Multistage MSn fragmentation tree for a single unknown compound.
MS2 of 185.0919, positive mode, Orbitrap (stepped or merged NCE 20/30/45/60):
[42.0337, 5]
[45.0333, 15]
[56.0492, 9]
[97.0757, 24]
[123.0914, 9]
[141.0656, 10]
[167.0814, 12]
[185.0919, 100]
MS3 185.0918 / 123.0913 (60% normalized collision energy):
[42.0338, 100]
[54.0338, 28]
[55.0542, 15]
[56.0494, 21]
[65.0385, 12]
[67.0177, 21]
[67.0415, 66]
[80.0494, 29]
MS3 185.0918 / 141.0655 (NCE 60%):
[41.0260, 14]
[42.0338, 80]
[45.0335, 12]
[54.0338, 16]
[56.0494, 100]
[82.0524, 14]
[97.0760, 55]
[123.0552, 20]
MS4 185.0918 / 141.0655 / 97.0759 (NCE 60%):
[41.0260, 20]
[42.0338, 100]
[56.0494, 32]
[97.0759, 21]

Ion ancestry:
C8H13N2O3+, minus CH2O3 gives C7H11N2+
C8H13N2O3+, minus C2H4O gives C6H9N2O2+, minus CO2 gives C5H9N2+
{"adduct": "[M+H]+", "formula": "C8H12N2O3", "smiles": "Cc1c(C(=O)O)c(C)nn1CCO"}
